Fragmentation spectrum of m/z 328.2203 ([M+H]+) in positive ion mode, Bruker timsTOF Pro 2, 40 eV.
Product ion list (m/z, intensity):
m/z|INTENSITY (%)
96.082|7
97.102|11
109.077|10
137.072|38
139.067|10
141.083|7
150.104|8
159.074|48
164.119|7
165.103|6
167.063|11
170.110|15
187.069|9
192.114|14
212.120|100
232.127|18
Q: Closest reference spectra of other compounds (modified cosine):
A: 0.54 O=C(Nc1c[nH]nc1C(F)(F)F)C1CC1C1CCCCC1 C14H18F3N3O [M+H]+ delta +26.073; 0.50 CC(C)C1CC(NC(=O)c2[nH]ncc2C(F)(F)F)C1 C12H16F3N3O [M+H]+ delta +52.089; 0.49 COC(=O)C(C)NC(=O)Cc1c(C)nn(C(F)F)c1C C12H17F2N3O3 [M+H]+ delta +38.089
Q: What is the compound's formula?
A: C17H27F2N3O
Q: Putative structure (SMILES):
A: C(C(=O)N(CC)C1CCCCC1C)c1c(C)nn(C(F)F)c1C
